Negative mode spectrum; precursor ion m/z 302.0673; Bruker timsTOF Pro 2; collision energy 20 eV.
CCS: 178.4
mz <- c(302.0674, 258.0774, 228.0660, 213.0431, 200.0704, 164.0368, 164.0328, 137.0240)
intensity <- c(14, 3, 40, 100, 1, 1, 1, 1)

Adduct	[M-H]-
Candidate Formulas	C11H9F4N5O (+0.8 ppm), C15H13NO6 (+1.0 ppm), C9H19Cl2N3O4 (-2.3 ppm), C13H12F3NO4 (+9.0 ppm); 48 CHNOPSFCl formulas within 10 ppm
Formula	C15H13NO6
Fragments	228.0660 C13H10NO3-, 213.0431 C12H7NO3-
Smiles	O=C(NCc1cc(C(=O)O)c(C)o1)c1cccc2c1OCO2
